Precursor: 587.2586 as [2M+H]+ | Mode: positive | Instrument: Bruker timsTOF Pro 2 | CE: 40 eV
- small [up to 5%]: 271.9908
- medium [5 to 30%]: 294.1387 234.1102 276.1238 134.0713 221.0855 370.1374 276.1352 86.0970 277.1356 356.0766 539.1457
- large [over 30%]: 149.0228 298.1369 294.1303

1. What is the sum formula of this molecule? C15H19NO5
2. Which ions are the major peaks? 276.1238 C15H18NO4+; 234.1102 C13H16NO3+; 149.0228 C8H5O3+; 86.0970 C5H12N+
3. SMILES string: CC(C)CN(CCC(=O)O)C(=O)c1cccc2c1OCO2
